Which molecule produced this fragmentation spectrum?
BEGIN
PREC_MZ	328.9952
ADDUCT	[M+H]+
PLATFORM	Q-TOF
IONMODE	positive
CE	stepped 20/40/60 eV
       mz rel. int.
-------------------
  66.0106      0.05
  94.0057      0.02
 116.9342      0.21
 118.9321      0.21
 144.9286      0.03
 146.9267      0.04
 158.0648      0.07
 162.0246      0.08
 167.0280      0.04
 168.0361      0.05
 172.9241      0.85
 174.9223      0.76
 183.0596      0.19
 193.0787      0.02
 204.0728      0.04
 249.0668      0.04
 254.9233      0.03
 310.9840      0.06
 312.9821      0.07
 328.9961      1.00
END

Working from [M+H]+: M = 328.9952 - 1.0073 = 327.9879 Da.
Elemental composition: C12H13BrN2O2S, -0.6 ppm, RDBE 7.
Major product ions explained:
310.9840 C12H12BrN2OS+, loss of water (H2O)
183.0596 C8H11N2OS+, loss of C4H3BrO
172.9241 C5H2BrO2+, loss of C7H12N2S
168.0361 C7H8N2OS+, loss of C5H6BrO
116.9342 C3H2Br+, loss of C9H12N2O2S
Pretty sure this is c1(C(C)(C)C)csc(NC(=O)c2ccc(Br)o2)n1 - formula checks out as C12H13BrN2O2S.
